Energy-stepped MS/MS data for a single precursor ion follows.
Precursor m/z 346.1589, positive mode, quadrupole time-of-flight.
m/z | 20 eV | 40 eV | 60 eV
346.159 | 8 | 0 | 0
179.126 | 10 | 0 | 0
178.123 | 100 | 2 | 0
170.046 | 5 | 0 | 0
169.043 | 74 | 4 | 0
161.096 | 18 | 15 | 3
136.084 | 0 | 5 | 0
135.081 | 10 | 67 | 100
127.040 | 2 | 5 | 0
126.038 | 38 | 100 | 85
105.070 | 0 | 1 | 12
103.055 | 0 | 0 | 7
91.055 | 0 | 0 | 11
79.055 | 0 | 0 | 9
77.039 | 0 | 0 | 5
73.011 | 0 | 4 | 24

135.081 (C9H11O+) becomes the base peak at high energy, while 178.123 (C11H16NO+) holds that role at low energy.
- Which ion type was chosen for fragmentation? [M+H]+
- Product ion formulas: 178.123 C11H16NO+; 169.043 C7H9N2OS+; 161.096 C11H13O+; 135.081 C9H11O+; 126.038 C6H8NS+; 105.070 C8H9+; 91.055 C7H7+
- Formula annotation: C18H23N3O2S
- Can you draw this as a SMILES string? COc1ccc2c(c1)CCCN(C(=O)NC(C)c1ncc(C)s1)C2
